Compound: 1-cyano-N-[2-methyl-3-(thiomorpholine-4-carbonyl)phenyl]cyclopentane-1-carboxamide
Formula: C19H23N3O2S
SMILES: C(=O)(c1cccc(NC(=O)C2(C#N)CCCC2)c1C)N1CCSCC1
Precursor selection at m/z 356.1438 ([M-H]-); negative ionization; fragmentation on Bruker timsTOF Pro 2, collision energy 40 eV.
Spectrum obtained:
dominant:
92.051, 94.066
intermediate:
66.035
minor:
201.066, 261.071
